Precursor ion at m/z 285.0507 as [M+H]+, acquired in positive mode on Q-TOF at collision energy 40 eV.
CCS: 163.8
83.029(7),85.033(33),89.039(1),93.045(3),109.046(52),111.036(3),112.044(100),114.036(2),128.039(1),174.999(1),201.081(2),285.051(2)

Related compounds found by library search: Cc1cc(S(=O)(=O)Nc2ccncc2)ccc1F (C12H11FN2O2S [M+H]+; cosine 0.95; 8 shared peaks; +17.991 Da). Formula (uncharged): C12H10F2N2O2S. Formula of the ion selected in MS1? C12H11F2N2O2S+. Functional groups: sulfonamide; benzene ring; pyridine; aryl fluoride. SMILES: Cc1cc(F)cc(S(=O)(=O)Nc2ccncc2F)c1. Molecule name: 3-fluoro-N-(3-fluoropyridin-4-yl)-5-methylbenzene-1-sulfonamide.
